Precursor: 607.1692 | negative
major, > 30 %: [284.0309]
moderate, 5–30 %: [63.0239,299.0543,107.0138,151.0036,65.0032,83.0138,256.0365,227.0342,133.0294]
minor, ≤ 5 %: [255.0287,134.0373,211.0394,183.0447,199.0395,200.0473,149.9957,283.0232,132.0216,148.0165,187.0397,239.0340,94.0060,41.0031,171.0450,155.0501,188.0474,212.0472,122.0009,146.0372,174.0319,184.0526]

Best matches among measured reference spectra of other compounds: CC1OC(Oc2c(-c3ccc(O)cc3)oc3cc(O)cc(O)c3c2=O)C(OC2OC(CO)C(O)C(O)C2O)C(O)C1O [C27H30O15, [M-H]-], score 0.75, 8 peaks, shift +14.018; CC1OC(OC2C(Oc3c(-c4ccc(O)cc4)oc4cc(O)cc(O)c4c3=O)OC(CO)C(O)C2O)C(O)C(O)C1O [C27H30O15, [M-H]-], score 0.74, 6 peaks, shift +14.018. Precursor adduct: [M-H]-. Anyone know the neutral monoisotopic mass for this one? 608.1741. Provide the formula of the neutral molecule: C28H32O15. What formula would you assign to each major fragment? 299.0543 C16H11O6-, 284.0309 C15H8O6-, 256.0365 C14H8O5-, 151.0036 C7H3O4-, 107.0138 C6H3O2-, 83.0138 C4H3O2-, 65.0032 C4HO-, 63.0239 C5H3-. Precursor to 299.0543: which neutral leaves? C12H20O9. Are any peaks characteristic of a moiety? 151.0036 = flavonoid A-ring RDA ion (1,3A-). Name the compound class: Phenylpropanoids and polyketides > Flavonoids > Flavonoid glycosides. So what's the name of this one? 7-O-[alpha-L-rhamnosyl-(1->2)-beta-D-glucosyl]chrysoeriol. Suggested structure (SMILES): COc1cc(-c2cc(=O)c3c(O)cc(OC4OC(CO)C(O)C(O)C4OC4OC(C)C(O)C(O)C4O)cc3o2)ccc1O. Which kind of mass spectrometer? Orbitrap ID-X, MSn scans merged into one pseudo-MS2. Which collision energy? NCE 20/30/40/60 merged.
